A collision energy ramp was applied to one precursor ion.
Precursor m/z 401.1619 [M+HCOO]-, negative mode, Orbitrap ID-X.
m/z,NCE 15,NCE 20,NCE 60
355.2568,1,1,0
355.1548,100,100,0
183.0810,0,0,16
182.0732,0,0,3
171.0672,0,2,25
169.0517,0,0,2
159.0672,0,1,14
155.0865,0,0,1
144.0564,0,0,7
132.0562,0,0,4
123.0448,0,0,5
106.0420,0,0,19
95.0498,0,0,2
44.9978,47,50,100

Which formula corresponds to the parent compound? C22H20N4O
Proposed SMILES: Nc1ccc2ncnc(NCCc3ccc(Oc4ccccc4)cc3)c2c1
